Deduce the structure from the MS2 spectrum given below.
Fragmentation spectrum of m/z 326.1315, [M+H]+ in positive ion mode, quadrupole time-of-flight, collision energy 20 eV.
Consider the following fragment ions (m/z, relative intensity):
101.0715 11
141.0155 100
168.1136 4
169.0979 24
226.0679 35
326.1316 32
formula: C15H17F2N3O3
smiles: O=C1CN(C(=O)CCCNC(=O)c2ccc(F)cc2F)CCN1
